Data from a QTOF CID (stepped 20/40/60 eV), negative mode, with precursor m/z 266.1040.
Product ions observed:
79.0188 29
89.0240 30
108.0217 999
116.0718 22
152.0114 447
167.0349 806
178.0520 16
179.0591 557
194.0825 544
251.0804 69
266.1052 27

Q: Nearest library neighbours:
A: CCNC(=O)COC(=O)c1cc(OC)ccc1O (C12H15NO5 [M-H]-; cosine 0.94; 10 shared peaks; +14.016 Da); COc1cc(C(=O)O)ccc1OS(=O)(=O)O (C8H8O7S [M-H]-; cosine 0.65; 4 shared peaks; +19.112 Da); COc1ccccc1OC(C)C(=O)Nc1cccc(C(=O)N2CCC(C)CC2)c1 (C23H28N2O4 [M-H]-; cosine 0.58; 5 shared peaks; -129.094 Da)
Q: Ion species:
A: [M-H]-
Q: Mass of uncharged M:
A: 267.1107
Q: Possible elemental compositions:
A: C13H17NO5 (+2.3 ppm), C6H15ClFN9 (-3.8 ppm), C11H22FNOS2 (-5.3 ppm), C14H18FNOS (+7.3 ppm), C13H18ClN3O (-9.6 ppm); 14 CHNOPSFCl formulas within 10 ppm
Q: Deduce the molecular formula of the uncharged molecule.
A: C13H17NO5
Q: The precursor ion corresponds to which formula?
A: C13H16NO5-
Q: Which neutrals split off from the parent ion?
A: CH3 (a methyl radical) to 251.0804
Q: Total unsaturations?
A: 6
Q: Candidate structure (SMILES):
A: c1(O)ccc(OC)cc1C(=O)OC(C)C(=O)NCC
